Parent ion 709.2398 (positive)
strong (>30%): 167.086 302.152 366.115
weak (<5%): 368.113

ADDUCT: [2M+Na]+
FORMULA: C19H21NO3S
FRAGMENTS: 366.115 C19H21NNaO3S+
SMILES: O=C(CS(=O)(=O)C(c1ccccc1)c1ccccc1)N1CCCC1
INSTRUMENT: Bruker timsTOF Pro 2
COLLISION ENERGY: 40 eV
CCS: 261.1
